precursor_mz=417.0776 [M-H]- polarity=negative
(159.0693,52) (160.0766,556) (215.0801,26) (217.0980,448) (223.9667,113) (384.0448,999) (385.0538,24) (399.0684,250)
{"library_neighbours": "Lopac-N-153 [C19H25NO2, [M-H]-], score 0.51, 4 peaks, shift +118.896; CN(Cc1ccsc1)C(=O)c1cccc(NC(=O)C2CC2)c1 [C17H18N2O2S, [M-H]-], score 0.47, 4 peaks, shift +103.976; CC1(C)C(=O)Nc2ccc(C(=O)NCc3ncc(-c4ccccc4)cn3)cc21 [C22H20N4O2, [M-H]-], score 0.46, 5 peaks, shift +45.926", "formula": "C21H20Cl2N2O3", "precursor_ion": "C21H19Cl2N2O3-", "fragments": "384.0448 C20H14Cl2N2O2-; 217.0980 C12H13N2O2-; 160.0766 C10H10NO-", "name": "4-cyclopropaneamido-N-(4,6-dichloro-2-hydroxy-2,3-dihydro-1H-inden-1-yl)-N-methylbenzamide", "smiles": "CN(C(=O)c1ccc(NC(=O)C2CC2)cc1)C1c2cc(Cl)cc(Cl)c2CC1O", "instrument": "Bruker timsTOF Pro 2", "collision_energy": "40 eV", "ccs": "208.5"}
